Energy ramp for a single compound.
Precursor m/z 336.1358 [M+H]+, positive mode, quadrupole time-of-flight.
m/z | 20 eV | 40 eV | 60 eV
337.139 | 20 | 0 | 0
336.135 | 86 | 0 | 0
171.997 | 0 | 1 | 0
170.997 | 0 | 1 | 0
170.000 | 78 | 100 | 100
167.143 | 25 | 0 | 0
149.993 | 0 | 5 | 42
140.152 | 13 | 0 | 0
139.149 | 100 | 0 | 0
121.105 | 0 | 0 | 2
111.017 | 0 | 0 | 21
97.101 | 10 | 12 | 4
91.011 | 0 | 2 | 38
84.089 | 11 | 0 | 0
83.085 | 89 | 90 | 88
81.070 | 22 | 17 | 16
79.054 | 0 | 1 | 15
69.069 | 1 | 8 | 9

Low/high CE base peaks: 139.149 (C10H19+) / 170.000 (C3H3F3N3S+).
{"formula": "C14H20F3N3OS", "smiles": "CC(C)(C)C1CCC(C(=O)Nc2nnc(C(F)(F)F)s2)CC1"}
